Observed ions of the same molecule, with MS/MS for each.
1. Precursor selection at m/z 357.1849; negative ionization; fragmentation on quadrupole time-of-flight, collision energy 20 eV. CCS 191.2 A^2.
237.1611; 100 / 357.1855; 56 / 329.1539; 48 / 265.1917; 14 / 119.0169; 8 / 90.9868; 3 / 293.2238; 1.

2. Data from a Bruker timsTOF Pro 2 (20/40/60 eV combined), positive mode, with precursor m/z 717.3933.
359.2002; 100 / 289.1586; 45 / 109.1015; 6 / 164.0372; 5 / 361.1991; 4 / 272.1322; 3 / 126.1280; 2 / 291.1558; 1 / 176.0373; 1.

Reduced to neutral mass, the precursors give 358.1922 from 357.1849 as [M-H]-; 358.1930 from 717.3933 as [2M+H]+.
Determine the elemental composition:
C17H30N2O4S
Major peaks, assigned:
from the [M-H]- precursor, 329.1539 C15H25N2O4S-; 265.1917 C15H25N2O2-; 237.1611 C13H21N2O2-; 119.0169 C4H7O2S-
Report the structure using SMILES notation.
CCCC(=O)NCC1CCC(CNC(=O)C2CCCS2(=O)=O)CC1
